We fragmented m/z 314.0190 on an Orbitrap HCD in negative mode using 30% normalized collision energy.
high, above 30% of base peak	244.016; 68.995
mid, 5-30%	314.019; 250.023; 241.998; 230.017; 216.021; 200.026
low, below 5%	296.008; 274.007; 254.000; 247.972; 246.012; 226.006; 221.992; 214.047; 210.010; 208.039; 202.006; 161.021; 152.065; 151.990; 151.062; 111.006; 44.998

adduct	[M-H]-
formula	C14H9ClF3NO2
fragments	250.023 C13H7ClF2N-; 244.016 C13H7ClNO2-; 241.998 C11H4ClF3N-; 230.017 C13H6ClFN-; 216.021 C12H7ClNO-; 200.026 C12H7ClN-; 151.990 C7H3ClNO-; 68.995 CF3-
rdbe	9
name	efavirenz
smiles	O=C1Nc2ccc(Cl)cc2C(C#CC2CC2)(C(F)(F)F)O1
